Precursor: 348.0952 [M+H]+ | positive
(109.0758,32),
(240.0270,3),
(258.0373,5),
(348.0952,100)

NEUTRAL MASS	347.0882
FORMULA	C17H12F3N3O2
GROUPS	amide; benzene ring; pyridine; trifluoromethyl
SMILES	Cc1ccnc(NC(=O)c2c[nH]c3c(C(F)(F)F)cccc3c2=O)c1
INSTRUMENT	Orbitrap ID-X
COLLISION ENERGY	20% (normalized)
